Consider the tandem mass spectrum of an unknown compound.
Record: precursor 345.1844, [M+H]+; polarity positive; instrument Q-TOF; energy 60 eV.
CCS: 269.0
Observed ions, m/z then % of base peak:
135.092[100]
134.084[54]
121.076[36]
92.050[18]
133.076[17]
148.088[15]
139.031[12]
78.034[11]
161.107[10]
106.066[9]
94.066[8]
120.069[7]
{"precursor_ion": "C19H26ClN4+", "formula": "C19H25ClN4", "rdbe": "9", "groups": "secondary amine; tertiary amine; aniline nitrogen; benzene ring; pyridine; piperazine; aryl chloride", "smiles": "Cc1ccc(CNCc2ccc(N3CCN(C)CC3)nc2)cc1Cl", "name": "[(3-chloro-4-methylphenyl)methyl]({[6-(4-methylpiperazin-1-yl)pyridin-3-yl]methyl})amine"}
